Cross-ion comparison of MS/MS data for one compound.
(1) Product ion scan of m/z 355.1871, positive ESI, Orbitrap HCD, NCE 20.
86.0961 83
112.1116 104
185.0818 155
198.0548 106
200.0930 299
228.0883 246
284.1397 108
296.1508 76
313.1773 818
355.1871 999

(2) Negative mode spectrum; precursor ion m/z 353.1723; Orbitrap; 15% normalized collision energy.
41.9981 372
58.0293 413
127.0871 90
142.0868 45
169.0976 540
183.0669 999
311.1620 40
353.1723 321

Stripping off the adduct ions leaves 354.1798 from 355.1871 as [M+H]+; 354.1796 from 353.1723 as [M-H]-.
formula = C18H22N6O2
fragments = from the [M+H]+ precursor, 313.1773 C16H21N6O+; 228.0883 C11H10N5O+; 200.0930 C10H10N5+; 112.1116 C7H14N+; 86.0961 C5H12N+
smiles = CC(=O)NC(CC(C)C)c1nc(Cc2nncn2-c2ccccc2)no1
